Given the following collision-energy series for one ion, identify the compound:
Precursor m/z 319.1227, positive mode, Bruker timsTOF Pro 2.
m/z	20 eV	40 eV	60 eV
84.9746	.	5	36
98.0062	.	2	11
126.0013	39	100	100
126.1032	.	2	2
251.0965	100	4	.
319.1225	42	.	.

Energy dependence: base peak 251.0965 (C11H15N4OS+) at low CE -> 126.0013 (C5H4NOS+) at high CE.
ADDUCT: [M+H]+
FORMULA: C15H18N4O2S
SMILES: Cc1nscc1C(=O)N1CCCC(c2noc(C3CC3)n2)C1
